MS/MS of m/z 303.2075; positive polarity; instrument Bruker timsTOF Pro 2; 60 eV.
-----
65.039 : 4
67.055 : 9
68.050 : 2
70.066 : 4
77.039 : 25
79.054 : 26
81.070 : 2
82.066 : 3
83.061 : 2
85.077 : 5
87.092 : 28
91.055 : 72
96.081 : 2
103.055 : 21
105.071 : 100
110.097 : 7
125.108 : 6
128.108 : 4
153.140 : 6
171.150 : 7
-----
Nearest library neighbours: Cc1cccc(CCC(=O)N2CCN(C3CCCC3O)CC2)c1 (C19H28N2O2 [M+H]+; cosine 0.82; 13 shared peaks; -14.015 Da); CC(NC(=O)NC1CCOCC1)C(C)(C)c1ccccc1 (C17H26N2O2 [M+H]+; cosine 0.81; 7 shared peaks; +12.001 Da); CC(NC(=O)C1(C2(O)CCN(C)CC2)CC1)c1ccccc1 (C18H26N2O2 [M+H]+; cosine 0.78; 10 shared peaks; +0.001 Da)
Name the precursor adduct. [M+H]+
Which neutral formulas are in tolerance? C15H27FN2O3 (-1.1 ppm), C18H26N2O2 (+2.6 ppm), C17H31ClO2 (-3.4 ppm), C13H27ClN6 (+5.5 ppm), C13H24F2N6 (-9.4 ppm); 11 CHNOPSFCl formulas within 10 ppm
Anyone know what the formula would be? C18H26N2O2
Class-specific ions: 91.055 = benzyl/tropylium, 77.039 = phenyl
Deduced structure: O=C(CCc1ccccc1)N1CCN(C2CCCC2O)CC1
